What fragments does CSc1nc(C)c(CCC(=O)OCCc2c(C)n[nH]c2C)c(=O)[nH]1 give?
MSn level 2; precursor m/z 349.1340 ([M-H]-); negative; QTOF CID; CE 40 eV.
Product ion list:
'135.0568','4' = C7H7N2O-
'137.0714','8' = C7H9N2O-
'139.0884','5' = C7H11N2O-
'153.0128','3' = C6H5N2OS-
'161.0361','6' = C8H5N2O2-
'163.0519','3' = C8H7N2O2-
'167.0287','18' = C7H7N2OS-
'168.0366','5' = C7H8N2OS-
'178.9929','4'
'181.0444','44' = C8H9N2OS-
'183.0600','68' = C8H11N2OS-
'194.0158','52' = C8H6N2O2S-
'207.0225','5' = C9H7N2O2S-
'209.0388','100' = C9H9N2O2S-
'227.0502','11' = C9H11N2O3S-
CCS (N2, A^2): 179.1
